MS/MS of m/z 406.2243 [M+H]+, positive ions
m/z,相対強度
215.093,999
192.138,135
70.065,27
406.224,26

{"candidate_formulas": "C18H30F3N5S (-0.9 ppm), C23H27N5O2 (+1.4 ppm), C11H30F2N9O3P (-1.7 ppm); 34 CHNOPSFCl formulas within 5 ppm", "formula": "C23H27N5O2", "diagnostic_ions": "70.065 = pyrrolinium (proline/pyrrolidine immonium)", "smiles": "COc1cccc(CC2CCCN2C(=O)Nc2ccc(-n3nc(C)cc3C)nc2)c1", "instrument": "Orbitrap ID-X", "collision_energy": "NCE 30%"}
